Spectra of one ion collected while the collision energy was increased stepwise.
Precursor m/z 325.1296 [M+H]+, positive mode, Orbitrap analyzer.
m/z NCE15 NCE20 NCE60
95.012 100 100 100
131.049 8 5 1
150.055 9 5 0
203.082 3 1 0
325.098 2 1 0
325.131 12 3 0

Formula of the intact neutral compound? C17H16N4O3. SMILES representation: O=C(c1ccoc1)N1CC(n2cc(COc3ccccc3)nn2)C1.
